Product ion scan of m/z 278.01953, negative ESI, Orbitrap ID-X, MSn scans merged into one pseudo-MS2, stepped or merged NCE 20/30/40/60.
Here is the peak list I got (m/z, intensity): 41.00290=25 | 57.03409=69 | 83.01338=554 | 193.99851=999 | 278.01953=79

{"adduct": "[M-H]-", "candidate_formulas": "C14H8ClF2NO (+2.0 ppm), C11H9ClF3NO2 (-2.1 ppm), C7H16ClFNO3PS (+2.5 ppm), C8H10ClN3O6 (+3.6 ppm); 21 CHNOPSFCl formulas within 5 ppm", "formula": "C11H9ClF3NO2", "smiles": "C(F)(F)(F)c1cc(NC(=O)CC(C)=O)ccc1Cl", "name": "Fasentin"}
